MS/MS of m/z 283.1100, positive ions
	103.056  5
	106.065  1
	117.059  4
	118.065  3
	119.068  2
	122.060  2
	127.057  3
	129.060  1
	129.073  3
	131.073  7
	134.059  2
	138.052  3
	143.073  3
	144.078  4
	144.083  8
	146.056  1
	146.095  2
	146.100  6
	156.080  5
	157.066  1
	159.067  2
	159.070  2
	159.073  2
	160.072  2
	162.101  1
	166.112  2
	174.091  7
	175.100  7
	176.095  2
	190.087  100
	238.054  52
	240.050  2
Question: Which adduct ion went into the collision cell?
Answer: [M+H]+
Question: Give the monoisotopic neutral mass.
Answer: 282.1038
Question: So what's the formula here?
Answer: C13H18N2O3S
Question: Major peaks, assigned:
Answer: 238.054 C11H12NO3S+, 175.100 C11H13NO+, 174.091 C11H12NO+, 156.080 C11H10N+, 131.073 C9H9N+
Question: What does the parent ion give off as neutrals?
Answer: C2H7N (dimethylamine or ethylamine) to 238.054
Question: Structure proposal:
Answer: CC#CCNc1ccc(S(=O)(=O)N(C)C)c(OC)c1
Question: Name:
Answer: 4-[(but-2-yn-1-yl)amino]-2-methoxy-N,N-dimethylbenzene-1-sulfonamide
Question: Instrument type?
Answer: Bruker timsTOF Pro 2
Question: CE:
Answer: 20 eV
Question: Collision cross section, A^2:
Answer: 164.7
